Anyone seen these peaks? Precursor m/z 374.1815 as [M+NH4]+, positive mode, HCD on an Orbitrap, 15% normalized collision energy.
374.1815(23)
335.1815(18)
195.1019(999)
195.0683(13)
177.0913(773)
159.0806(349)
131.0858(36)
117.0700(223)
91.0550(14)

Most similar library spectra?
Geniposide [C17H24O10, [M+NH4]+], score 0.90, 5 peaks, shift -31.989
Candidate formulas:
C20H27Cl2F (+0.8 ppm), C17H24O8 (+1.6 ppm), C14H25FO9 (-1.6 ppm), C16H28ClF2O2P (-1.9 ppm), C17H23F2N2O2P (+3.2 ppm); 36 CHNOPSFCl formulas within 5 ppm
Empirical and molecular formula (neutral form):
C17H24O8
What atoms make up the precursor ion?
C17H28NO8+
Predicted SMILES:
O=C(O)CC(CCc1ccccc1)OC1OC(CO)C(O)C(O)C1O
Typical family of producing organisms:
Lamiaceae
